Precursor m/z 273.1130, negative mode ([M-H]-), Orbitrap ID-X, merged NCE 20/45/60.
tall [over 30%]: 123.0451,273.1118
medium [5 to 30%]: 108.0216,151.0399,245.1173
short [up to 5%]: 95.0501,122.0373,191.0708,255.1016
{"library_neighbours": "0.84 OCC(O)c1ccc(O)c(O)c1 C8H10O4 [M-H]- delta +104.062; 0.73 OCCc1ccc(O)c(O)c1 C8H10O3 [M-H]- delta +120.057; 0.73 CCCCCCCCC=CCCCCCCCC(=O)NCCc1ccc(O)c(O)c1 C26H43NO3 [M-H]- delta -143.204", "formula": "C16H18O4", "fragments": "245.1173 C15H17O3-; 151.0399 C8H7O3-; 123.0451 C7H7O2-; 108.0216 C6H4O2-", "neutral_losses": "CO (carbon monoxide) to 245.1173", "class": "Organooxygen compounds / Carbonyl compounds", "smiles": "O=C1C(O)=C(C)C(=O)C2C(C)C=CC3CCC(=O)CC132"}
